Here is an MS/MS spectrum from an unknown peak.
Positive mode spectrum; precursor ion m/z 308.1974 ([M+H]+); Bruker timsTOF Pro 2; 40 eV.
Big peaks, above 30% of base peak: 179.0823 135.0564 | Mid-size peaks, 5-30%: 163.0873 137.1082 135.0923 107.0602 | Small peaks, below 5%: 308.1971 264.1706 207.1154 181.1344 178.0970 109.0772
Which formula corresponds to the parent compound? C16H25N3O3. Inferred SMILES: C1C(O)CC1CNC(=O)c1c2c(nn1CC)C(C)OC(C)C2.
